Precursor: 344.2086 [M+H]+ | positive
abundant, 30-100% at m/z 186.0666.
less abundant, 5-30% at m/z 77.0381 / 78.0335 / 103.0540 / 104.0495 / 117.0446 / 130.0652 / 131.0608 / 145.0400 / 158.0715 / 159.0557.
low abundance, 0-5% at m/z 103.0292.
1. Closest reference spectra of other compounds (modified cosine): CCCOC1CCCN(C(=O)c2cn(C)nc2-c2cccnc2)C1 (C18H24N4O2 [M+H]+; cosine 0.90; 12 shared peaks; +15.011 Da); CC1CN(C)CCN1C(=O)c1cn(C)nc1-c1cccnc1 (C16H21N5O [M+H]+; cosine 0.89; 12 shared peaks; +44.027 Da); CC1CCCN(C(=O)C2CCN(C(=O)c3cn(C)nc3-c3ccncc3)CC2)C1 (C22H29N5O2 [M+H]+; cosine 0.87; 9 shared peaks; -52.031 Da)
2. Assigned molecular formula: C18H25N5O2
3. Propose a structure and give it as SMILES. CCC(O)CN1CCN(C(=O)c2cn(C)nc2-c2cccnc2)CC1
4. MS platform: Bruker timsTOF Pro 2
5. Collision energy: 60 eV
6. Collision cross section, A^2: 180.0
